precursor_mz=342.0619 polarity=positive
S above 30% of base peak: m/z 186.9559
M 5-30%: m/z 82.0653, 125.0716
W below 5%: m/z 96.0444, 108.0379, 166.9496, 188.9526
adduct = [M+H]+
formula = C14H17BrFN3O
smiles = CN(Cc1ccc(F)cc1Br)C(=O)NC1C2CNCC21
instrument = Bruker timsTOF Pro 2
collision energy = 40 eV
ccs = 165.4
